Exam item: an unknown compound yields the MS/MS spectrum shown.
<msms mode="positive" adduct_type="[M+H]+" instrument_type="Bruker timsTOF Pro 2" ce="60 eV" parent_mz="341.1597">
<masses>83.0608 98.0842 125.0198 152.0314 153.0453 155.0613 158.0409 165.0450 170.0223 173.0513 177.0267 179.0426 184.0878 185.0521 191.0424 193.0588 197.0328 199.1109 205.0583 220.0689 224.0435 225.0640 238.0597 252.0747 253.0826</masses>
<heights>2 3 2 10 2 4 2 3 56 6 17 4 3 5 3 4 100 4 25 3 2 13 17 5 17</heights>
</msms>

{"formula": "C16H19F3N4O", "smiles": "FC(F)(F)c1cc(C#N)ccc1N1CCN(CC(=O)NCC)CC1"}
